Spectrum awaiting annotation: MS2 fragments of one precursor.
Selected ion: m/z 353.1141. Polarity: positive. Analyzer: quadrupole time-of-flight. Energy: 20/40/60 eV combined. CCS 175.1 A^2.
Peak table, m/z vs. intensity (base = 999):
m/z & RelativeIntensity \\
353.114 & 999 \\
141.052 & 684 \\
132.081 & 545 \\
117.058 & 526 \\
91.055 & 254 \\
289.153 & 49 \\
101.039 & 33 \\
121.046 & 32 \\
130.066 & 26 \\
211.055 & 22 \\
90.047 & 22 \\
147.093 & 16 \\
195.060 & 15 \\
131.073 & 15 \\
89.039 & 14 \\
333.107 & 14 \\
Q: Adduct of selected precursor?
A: [M+H]+
Q: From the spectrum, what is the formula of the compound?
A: C17H18F2N2O2S
Q: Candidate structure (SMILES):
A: O=S(=O)(Cc1ccc(C(F)F)cc1)NCC1(c2ccccn2)CC1
